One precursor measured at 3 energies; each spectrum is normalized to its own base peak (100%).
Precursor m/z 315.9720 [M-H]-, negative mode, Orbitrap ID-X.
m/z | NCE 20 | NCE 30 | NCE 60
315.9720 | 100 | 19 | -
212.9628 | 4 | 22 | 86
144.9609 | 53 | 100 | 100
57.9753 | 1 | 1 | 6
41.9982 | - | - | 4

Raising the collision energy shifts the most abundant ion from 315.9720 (C11H8Cl2N3O2S-) to 144.9609 (C6H3Cl2-).
1. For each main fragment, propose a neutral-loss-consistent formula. 144.9609 C6H3Cl2-
2. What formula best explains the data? C11H9Cl2N3O2S
3. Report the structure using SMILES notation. n1nc(NC(=O)c2c(Cl)cccc2Cl)sc1COC
